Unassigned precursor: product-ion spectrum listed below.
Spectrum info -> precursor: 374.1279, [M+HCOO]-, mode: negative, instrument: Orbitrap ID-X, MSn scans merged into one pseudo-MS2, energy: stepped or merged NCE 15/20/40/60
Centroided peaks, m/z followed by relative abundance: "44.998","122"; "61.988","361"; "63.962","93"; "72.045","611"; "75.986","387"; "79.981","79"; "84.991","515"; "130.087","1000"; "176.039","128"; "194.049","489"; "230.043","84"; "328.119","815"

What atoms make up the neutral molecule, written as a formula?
C15H23NO5S
Give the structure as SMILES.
COc1ccc(CCS(=O)(=O)NCC2(O)CCOCC2)cc1
